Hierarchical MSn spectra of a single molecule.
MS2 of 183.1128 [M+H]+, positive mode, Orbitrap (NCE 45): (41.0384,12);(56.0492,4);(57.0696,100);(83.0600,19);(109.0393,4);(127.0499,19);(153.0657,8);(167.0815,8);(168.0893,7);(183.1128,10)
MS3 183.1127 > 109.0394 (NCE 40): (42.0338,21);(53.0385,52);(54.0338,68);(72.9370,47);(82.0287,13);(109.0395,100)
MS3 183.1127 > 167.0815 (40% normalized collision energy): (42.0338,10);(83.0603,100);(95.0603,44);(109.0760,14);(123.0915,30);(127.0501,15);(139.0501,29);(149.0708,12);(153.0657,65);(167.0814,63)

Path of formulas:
C9H15N2O2+ -(C4H10O)-> C5H5N2O+
C9H15N2O2+ -(CH4)-> C8H11N2O2+
Formula	C9H14N2O2
Smiles	C(C)(C)(C)c1cc(C(=O)O)n(C)n1
